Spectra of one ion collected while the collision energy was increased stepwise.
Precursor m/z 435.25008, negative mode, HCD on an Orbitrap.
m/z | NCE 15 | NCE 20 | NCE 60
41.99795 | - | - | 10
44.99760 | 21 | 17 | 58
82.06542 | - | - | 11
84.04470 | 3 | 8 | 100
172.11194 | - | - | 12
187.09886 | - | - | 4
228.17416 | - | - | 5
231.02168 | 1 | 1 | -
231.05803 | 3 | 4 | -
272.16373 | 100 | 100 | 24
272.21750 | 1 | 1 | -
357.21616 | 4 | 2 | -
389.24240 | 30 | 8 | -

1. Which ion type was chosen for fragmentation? [M+HCOO]-
2. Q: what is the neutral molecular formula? C22H34N2O4
3. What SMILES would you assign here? COC(=O)CCCNC(=O)C(CC(C)C)NC(=O)c1ccc(C(C)(C)C)cc1
